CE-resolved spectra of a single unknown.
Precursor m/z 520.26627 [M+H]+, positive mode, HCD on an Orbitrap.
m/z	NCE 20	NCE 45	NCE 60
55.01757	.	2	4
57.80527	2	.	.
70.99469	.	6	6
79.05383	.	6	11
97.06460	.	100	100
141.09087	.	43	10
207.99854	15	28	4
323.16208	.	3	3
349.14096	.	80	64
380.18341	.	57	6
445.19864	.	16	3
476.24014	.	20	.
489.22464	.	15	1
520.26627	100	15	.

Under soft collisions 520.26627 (C27H34N7O4+) leads; under hard collisions 97.06460 (C6H9O+) leads.
formula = C27H33N7O4
class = Benzenoids > Benzene and substituted derivatives > N-phenylureas
smiles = CNC(=O)Nc1ccc(-c2nc(N3CC4CCC(C3)O4)c3cnn(C4CCC5(CC4)OCCO5)c3n2)cc1
